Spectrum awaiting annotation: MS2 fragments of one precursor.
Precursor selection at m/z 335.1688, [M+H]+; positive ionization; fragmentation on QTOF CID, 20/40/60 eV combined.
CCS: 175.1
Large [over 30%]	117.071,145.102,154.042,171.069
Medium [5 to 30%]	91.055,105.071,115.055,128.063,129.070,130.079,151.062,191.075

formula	C17H20F2N4O
smiles	Cc1cccc(C2(NC(=O)Nc3cnn(C)c3C(F)F)CCC2)c1
